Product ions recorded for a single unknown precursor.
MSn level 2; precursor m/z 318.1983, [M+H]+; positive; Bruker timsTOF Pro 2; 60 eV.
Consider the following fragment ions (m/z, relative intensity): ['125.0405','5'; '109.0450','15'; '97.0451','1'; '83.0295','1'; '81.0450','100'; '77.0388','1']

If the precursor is [M+H]+, then M = 318.1983 - 1.0073 = 317.1910 Da.
Mass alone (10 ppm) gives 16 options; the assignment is C18H24FN3O, error +2.2 ppm, RDBE 8.
Breaking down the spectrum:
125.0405 C7H6FO+, loss of C11H19N3
109.0450 C7H6F+, loss of C11H19N3O; fluorobenzyl
81.0450 C4H5N2+, loss of C14H20FNO
For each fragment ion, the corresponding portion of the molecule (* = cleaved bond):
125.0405 *COc1ccc(F)cc1*
81.0450 *Cc1cnn(*)c1
Taken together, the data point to CC(C)(C)n1cc(CNC2CCCOc3ccc(F)cc32)cn1 (C18H24FN3O).
